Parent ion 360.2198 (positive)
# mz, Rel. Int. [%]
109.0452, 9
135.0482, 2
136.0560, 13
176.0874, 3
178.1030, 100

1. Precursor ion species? [M+H]+
2. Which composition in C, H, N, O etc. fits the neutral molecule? C19H26FN5O
3. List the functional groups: alcohol, secondary amine, aniline nitrogen, benzene ring, pyrrolidine, aryl fluoride
4. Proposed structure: OC1CC(c2nnc[nH]2)CC1CNCc1c(F)cccc1N1CCCC1
5. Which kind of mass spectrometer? Bruker timsTOF Pro 2
6. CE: 20/40/60 eV combined
7. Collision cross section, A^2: 186.7
